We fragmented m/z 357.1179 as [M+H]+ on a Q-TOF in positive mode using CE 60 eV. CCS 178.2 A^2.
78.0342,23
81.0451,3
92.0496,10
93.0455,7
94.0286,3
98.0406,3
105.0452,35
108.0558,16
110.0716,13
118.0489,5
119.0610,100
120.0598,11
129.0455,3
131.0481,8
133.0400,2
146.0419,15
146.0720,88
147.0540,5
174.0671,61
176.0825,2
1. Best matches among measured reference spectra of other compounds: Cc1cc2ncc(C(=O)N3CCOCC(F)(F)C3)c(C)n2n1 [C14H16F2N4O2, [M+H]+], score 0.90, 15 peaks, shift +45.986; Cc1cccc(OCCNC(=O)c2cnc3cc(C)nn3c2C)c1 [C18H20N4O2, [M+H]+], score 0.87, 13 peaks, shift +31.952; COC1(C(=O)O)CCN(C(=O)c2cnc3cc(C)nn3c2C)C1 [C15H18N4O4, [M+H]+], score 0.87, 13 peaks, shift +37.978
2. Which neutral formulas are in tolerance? C14H22F2O6S (+0.3 ppm), C15H15F3N4O3 (+2.8 ppm), C11H20F4O8 (+3.4 ppm), C9H17F5N4O5 (-3.6 ppm), C18H14F2N4O2 (+6.0 ppm); 102 CHNOPSFCl formulas within 10 ppm
3. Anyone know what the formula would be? C15H15F3N4O3
4. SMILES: Cc1cc2ncc(C(=O)N3CCC(C(=O)O)(C(F)(F)F)C3)c(C)n2n1
